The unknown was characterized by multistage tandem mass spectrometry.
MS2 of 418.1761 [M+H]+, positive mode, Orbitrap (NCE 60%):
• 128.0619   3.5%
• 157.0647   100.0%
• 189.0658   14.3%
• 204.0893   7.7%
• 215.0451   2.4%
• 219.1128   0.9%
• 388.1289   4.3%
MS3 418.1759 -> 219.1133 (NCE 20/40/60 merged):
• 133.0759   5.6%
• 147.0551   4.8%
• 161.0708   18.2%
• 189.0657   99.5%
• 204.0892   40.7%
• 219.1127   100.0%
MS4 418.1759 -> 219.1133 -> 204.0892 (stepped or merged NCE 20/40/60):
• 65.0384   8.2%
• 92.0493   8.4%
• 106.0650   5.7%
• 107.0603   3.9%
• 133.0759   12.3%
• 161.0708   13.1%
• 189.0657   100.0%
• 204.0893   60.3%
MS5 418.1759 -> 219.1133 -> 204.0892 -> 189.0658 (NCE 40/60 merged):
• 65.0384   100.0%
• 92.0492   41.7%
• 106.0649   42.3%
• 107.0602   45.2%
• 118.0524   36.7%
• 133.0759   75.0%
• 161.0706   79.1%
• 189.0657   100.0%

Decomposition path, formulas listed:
C24H24N3O4+ -(C12H9NO2)-> C12H15N2O2+ -(CH3)-> C11H12N2O2+ -(CH3)-> C10H9N2O2+
Question: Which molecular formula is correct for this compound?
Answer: C24H23N3O4
Question: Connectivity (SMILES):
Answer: COc1ccc(OC)c(-c2cc(C(=O)NCc3ccc(-c4ccoc4)cc3)n(C)n2)c1
